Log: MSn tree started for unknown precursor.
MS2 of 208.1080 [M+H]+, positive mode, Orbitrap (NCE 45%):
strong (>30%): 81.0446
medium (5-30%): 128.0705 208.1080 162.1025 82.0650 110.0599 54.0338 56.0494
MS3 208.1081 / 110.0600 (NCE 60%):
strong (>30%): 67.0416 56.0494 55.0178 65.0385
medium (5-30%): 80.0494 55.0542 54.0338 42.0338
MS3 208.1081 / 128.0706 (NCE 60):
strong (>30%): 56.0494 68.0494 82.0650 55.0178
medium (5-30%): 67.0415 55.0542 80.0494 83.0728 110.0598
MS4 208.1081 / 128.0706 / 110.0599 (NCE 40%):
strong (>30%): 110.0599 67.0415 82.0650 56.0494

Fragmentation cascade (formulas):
C10H14N3O2+, minus C4H6N2O gives C6H8NO+
C10H14N3O2+, minus C4H4N2 gives C6H10NO2+, minus H2O gives C6H8NO+
Formula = C10H13N3O2
Smiles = O=C(O)C1CCCN(c2cnccn2)C1
